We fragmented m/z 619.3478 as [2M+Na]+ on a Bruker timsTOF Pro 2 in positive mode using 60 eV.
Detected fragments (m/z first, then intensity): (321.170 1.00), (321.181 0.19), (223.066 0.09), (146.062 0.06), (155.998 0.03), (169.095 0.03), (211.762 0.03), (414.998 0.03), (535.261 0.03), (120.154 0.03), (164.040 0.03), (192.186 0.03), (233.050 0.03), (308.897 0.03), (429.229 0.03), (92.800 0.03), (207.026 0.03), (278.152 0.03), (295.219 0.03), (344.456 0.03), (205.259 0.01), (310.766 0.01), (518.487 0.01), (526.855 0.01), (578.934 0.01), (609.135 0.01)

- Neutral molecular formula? C17H22N4O
- Structure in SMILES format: CCC1CCN(C(=O)NCc2ccc(-n3cccn3)cc2)C1
